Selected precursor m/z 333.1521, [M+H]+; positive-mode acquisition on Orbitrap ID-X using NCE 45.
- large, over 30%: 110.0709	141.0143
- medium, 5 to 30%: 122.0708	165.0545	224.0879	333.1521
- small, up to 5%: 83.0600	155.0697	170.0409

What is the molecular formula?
C17H18F2N4O
Elucidated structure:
Cc1cc(NC2CCN(C(=O)c3c(F)cccc3F)CC2)ncn1
